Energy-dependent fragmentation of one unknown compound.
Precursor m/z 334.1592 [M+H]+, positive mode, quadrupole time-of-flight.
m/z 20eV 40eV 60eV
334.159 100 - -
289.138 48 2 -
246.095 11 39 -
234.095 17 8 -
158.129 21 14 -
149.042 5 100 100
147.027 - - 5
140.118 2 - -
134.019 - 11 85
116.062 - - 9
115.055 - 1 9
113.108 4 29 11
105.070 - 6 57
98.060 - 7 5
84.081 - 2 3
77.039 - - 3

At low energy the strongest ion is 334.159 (C17H24N3O2S+), but at high energy 149.042 (C9H9S+) outgrows it.
- Key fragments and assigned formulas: 289.138 C16H21N2OS+, 246.095 C14H16NOS+, 234.095 C13H16NOS+, 158.129 C7H16N3O+, 149.042 C9H9S+, 134.019 C8H6S+, 113.108 C6H13N2+, 105.070 C8H9+
- Candidate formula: C17H23N3O2S
- Predicted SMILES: Cc1ccc2c(c1)SC(C(=O)N1CCCN(CC(N)=O)CC1)C2
- What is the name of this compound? 2-[4-(6-methyl-2,3-dihydro-1-benzothiophene-2-carbonyl)-1,4-diazepan-1-yl]acetamide
